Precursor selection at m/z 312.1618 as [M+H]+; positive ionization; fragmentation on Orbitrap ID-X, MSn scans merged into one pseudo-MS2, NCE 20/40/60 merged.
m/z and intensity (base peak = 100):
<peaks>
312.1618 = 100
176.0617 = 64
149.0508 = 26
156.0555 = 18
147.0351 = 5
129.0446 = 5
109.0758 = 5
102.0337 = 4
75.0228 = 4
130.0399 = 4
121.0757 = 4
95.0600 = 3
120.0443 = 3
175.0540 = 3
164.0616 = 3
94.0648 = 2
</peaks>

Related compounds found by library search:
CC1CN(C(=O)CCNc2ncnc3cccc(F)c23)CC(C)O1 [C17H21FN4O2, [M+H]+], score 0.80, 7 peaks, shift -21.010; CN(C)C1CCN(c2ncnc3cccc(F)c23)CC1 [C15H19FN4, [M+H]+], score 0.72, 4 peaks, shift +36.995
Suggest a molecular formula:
C17H18FN5
Top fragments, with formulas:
176.0617 C9H7FN3+, 156.0555 C9H6N3+, 149.0508 C8H6FN2+
Structure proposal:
Cc1[nH]ncc1C1CCN(c2ncnc3c(F)cccc23)CC1
